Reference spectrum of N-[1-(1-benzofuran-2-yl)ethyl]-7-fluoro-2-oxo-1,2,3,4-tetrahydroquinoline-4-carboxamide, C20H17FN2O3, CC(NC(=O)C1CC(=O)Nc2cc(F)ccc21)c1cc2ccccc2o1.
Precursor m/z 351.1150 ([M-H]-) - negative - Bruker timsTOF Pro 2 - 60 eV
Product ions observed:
strong (>30%): 117.0354 134.0412 [C8H5FN-] 162.0366 [C9H5FNO-] 164.0525 [C9H7FNO-]
medium (5-30%): 119.0505 [C8H7O-] 126.0349 [C9H4N-] 136.0568 [C8H7FN-] 142.0297 [C9H4NO-] 146.0402 [C9H5FN-] 149.0285 [C8H4FNO-]
weak (<5%): 106.0420 114.0349 [C8H4N-] 160.0763 [C10H10NO-]
CCS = 186.6
